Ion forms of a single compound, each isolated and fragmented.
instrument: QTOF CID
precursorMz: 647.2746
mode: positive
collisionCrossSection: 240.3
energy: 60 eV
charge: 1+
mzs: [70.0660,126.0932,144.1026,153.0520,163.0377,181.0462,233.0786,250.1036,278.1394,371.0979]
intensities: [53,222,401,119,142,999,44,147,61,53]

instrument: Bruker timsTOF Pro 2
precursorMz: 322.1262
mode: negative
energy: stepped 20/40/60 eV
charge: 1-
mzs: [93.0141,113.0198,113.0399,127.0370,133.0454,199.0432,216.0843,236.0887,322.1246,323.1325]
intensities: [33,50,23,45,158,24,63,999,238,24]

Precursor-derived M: 323.1337 from 647.2746 as [2M+H]+, 323.1335 from 322.1262 as [M-H]-.
{"formula": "C17H19F2NO3", "fragments": "from the [M-H]- precursor, 133.0454 C9H6F-, 127.0370 C7H5F2-, 113.0198 C6H3F2-, 93.0141 C6H2F-", "smiles": "CC(CN(C(=O)C1CC1c1cccc(F)c1F)C1CC1)C(=O)O"}
